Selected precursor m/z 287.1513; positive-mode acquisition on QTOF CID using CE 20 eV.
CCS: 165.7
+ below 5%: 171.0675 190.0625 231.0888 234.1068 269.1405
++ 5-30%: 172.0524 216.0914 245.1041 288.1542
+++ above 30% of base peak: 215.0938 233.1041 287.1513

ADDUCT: [M+H]+
NEUTRAL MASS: 286.1430
CANDIDATE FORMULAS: C9H24Cl2N6 (+0.3 ppm), C10H21F3N4S (+0.4 ppm), C15H18N4O2 (+3.7 ppm), C9H20F2N4O4 (-4.3 ppm), C15H26OS2 (+5.3 ppm); 23 CHNOPSFCl formulas within 10 ppm
FORMULA: C15H18N4O2
FRAGMENTS: 245.1041 C12H13N4O2+; 233.1041 C11H13N4O2+; 215.0938 C11H11N4O+; 190.0625 C9H8N3O2+; 172.0524 C9H6N3O+
SMILES: n1(-c2ccccc2)cnc(C(=O)N2CCOCCC2C)n1
